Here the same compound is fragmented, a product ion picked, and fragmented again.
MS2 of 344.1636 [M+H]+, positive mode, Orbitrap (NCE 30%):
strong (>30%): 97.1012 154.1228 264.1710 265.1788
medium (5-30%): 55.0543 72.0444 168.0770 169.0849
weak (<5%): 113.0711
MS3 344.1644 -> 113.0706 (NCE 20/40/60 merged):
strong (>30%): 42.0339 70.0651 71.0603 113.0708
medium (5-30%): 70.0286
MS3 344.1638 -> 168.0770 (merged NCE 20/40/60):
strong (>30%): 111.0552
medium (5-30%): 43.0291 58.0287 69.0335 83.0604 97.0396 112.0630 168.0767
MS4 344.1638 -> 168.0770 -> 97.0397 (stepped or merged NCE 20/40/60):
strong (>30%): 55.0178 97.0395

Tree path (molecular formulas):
C15H26N3O4S+ -(C10H17NO3S)-> C5H9N2O+
C15H26N3O4S+ -(C8H16O2S)-> C7H10N3O2+
Elemental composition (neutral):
C15H25N3O4S
Please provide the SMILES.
CN(CC1CCCCC1)C(=O)c1nnc(C(C)(C)S(C)(=O)=O)o1
